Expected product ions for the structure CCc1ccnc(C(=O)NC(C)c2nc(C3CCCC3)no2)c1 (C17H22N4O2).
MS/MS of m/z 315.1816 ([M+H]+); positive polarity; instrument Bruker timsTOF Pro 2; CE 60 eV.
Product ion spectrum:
strong (>30%): 106.066 [C7H8N+]
medium (5-30%): 77.039 [C6H5+] 79.055
weak (<5%): 124.076
Ion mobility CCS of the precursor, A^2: 184.2
